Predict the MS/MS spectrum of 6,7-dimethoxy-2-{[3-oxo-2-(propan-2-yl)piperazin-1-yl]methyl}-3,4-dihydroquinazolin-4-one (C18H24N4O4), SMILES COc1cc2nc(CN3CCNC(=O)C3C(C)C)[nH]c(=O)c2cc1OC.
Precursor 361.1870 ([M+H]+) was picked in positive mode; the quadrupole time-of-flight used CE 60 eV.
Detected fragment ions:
peaks <- data.frame(mass = c(84.068, 84.081, 96.081, 98.097, 127.123, 133.052, 134.060, 147.032, 148.039, 163.051, 165.055, 174.042, 189.067, 190.053, 191.048, 192.066, 205.061, 207.077, 219.077, 246.088),
  RelativeIntensity = c(11, 15, 7, 38, 53, 5, 5, 8, 8, 6, 5, 6, 54, 50, 31, 100, 9, 16, 42, 10),
  annotation = c("C4H8N2+", "C5H10N+", "C6H10N+", "C6H12N+", "C7H15N2+", NA, NA, NA, NA, "C8H7N2O2+", NA, "C9H6N2O2+", "C10H9N2O2+", NA, NA, NA, "C10H9N2O3+", "C10H11N2O3+", "C11H11N2O3+", "C12H12N3O3+"))
Ion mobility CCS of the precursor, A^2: 188.8
